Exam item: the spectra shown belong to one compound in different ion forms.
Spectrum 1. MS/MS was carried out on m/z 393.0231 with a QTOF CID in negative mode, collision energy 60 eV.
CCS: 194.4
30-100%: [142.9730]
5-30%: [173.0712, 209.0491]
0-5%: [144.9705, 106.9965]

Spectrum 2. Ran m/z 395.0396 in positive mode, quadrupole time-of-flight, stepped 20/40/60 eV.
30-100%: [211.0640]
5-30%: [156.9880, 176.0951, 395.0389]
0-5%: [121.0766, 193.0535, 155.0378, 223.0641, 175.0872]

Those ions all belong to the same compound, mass 394.0304 from 393.0231 as [M-H]-; 394.0323 from 395.0396 as [M+H]+.
- Assigned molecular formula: C18H16Cl2N2O2S
- Fragment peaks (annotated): from the [M+H]+ precursor, 211.0640 C10H12ClN2O+, 176.0951 C10H12N2O+, 156.9880 C7H6ClS+
- Structure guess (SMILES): c1cc(Cl)c(NC(=O)CSc2ccccc2Cl)cc1N1CCCC1=O
- Assigned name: N-[2-chloro-5-(2-oxopyrrolidin-1-yl)phenyl]-2-[(2-chlorophenyl)sulfanyl]acetamide
